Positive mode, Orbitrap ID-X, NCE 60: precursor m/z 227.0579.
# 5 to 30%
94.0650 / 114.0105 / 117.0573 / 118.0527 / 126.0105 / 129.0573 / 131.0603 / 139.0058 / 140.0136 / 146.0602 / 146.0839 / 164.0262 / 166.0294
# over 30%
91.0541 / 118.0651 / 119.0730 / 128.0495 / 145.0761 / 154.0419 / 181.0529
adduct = [M+H]+
fragments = 181.0529 C9H10ClN2+; 164.0262 C9H7ClN+; 146.0839 C9H10N2+; 145.0761 C9H9N2+; 128.0495 C9H6N+
neutral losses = CH2O2 (formic acid (or H2O + CO)) to 181.0529
formula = C10H11ClN2O2
rdbe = 6
name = 5-Chloro-6-pyrrolidin-1-ylpyridine-2-carboxylic acid
smiles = N1(c2nc(C(=O)O)ccc2Cl)CCCC1
